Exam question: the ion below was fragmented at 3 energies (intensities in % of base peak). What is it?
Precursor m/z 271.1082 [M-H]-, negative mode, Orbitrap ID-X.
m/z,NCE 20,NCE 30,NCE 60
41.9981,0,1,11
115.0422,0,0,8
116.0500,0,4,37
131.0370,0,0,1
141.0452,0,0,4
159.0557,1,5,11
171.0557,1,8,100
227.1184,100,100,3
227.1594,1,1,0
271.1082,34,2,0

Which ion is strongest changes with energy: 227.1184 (C14H15N2O-) at the low end, 171.0557 (C10H7N2O-) at the high end.
Fragments: 227.1184 C14H15N2O-; 171.0557 C10H7N2O-; 159.0557 C9H7N2O-; 116.0500 C8H6N-; 41.9981 CNO-
Formula: C15H16N2O3
Smiles: O=C(O)CC1CCCN1C(=O)c1ccc2cc[nH]c2c1
